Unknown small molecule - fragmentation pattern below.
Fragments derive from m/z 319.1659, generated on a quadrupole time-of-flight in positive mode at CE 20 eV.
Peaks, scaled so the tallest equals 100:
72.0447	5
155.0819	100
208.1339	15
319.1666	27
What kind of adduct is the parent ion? [M+H]+. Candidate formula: C17H22N2O4. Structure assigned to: N-{2-[(2,2-dimethyl-2,3-dihydro-1-benzofuran-7-yl)oxy]ethyl}-5-oxopyrrolidine-2-carboxamide. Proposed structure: CC1(C)Cc2cccc(OCCNC(=O)C3CCC(=O)N3)c2O1.
